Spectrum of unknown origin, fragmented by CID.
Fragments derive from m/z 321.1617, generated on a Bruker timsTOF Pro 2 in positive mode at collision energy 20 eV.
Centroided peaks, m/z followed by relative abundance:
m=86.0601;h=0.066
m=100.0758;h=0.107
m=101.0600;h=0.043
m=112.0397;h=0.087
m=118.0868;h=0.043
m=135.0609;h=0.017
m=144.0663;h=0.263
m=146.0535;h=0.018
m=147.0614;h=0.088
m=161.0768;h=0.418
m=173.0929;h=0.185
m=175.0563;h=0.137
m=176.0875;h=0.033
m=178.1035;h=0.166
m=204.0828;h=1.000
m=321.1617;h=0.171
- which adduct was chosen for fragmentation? [M+H]+
- State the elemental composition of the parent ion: C17H22FN2O3+
- What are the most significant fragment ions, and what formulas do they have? 204.0828 C12H11FNO+, 178.1035 C11H13FN+, 175.0563 C11H8FO+, 173.0929 C7H13N2O3+, 161.0768 C11H10F+, 147.0614 C10H8F+, 144.0663 C6H10NO3+, 100.0758 C5H10NO+
- Fragment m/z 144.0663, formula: C6H10NO3+
- Identify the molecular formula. C17H21FN2O3
- Compound: methyl 4-{[4-(4-fluorophenyl)-1,2,3,6-tetrahydropyridine-1-carbonyl]amino}butanoate
- What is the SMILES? COC(=O)CCCNC(=O)N1CC=C(c2ccc(F)cc2)CC1
